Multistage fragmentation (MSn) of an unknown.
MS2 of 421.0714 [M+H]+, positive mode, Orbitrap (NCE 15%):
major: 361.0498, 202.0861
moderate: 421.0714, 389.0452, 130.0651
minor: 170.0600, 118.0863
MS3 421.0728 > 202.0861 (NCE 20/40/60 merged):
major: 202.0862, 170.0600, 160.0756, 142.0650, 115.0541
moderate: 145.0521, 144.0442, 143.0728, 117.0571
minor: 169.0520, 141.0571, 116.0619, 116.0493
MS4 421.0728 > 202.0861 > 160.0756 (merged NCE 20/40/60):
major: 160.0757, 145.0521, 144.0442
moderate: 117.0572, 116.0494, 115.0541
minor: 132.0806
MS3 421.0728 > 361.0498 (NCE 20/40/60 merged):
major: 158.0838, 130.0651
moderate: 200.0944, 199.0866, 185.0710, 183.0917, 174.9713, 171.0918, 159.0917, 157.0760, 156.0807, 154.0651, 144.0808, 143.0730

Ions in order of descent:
C20H19Cl2N2O4+ -(C8H7Cl2NO2)-> C12H12NO2+ -(C2H2O)-> C10H10NO+
C20H19Cl2N2O4+ -(C2H4O2)-> C18H15Cl2N2O2+
Which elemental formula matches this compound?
C20H18Cl2N2O4
Structure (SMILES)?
COC(=O)C(Cc1c[nH]c2ccccc12)NC(=O)COc1ccc(Cl)cc1Cl
